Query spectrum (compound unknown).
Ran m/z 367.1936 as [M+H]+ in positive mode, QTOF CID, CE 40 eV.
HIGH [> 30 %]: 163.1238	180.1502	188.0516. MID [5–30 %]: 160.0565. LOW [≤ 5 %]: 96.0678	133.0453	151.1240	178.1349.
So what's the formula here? C21H23FN4O. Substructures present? amide; benzene ring; piperidine; imidazole; aryl fluoride. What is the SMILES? Cn1ccnc1CC1CCN(C(=O)c2c[nH]cc2-c2ccc(F)cc2)CC1.
